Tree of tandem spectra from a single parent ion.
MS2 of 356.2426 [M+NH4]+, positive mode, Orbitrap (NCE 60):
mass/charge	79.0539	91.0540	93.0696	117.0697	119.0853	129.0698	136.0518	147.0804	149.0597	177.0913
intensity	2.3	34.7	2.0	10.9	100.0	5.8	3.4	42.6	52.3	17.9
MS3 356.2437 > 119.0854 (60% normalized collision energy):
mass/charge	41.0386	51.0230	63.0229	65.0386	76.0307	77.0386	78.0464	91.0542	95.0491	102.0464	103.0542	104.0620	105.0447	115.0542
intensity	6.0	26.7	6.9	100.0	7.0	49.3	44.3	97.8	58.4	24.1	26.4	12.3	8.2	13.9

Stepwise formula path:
C19H34NO5+ -(C10H23NO5)-> C9H11+
Neutral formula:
C19H30O5
So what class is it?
Organoheterocyclic compounds / Benzodioxoles
Identify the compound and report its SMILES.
CCCCOCCOCCOCc1cc2c(cc1CCC)OCO2
Best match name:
Piperonyl butoxide
